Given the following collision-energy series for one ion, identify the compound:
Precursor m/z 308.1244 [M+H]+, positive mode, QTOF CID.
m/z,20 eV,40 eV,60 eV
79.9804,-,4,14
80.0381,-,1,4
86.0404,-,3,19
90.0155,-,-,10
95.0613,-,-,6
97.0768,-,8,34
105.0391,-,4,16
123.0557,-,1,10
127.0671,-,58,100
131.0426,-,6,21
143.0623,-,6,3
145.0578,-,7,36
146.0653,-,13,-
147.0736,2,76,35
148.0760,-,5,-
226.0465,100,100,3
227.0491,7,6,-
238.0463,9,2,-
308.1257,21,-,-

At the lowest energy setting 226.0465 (C6H10F2N3O2S+) is the base peak; at the highest, 127.0671 (C6H8FN2+) is.
Formula: C12H19F2N3O2S
Name: 4-(difluoromethyl)-N-[(1-ethylcyclopropyl)methyl]-1,3-dimethyl-1H-pyrazole-5-sulfonamide
Smiles: CCC1(CNS(=O)(=O)c2c(C(F)F)c(C)nn2C)CC1
